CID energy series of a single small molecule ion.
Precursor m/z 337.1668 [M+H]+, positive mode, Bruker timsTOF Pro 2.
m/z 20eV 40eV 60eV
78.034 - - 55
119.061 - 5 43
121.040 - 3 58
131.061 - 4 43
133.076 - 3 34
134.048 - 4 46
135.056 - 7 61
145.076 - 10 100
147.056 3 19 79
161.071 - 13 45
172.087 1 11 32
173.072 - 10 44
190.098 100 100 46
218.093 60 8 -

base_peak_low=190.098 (C10H12N3O+); base_peak_high=145.076 (C9H9N2+)
1. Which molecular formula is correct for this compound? C19H20N4O2
2. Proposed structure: CC1CN(c2ncccc2C(=O)N2CCc3ccccc32)CC(=O)N1
